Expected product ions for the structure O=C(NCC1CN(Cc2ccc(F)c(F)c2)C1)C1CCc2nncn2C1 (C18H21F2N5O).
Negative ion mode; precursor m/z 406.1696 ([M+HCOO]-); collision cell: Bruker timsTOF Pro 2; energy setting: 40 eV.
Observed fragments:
**low (0-5%)** 127.036 134.041 150.067 177.077 180.062
**mid (5-30%)** 81.034 113.020 136.051 152.032 165.078 182.079
**high (30-100%)** 94.041 122.072 154.047 205.110 360.165
CCS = 196.6
